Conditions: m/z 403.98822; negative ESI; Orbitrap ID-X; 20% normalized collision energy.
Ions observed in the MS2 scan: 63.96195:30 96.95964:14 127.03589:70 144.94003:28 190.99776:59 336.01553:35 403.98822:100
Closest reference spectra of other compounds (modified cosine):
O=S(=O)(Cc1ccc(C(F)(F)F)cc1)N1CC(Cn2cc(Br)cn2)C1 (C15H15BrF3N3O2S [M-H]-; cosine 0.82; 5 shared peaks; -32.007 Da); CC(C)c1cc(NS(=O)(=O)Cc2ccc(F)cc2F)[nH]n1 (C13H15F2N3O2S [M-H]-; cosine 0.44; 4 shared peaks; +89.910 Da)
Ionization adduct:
[M-H]-
exact_mass_neutral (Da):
404.9958
Elemental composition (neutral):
C14H14BrF2N3O2S
Structure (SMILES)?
O=S(=O)(Cc1cc(F)ccc1F)N1CC(Cn2cc(Br)cn2)C1
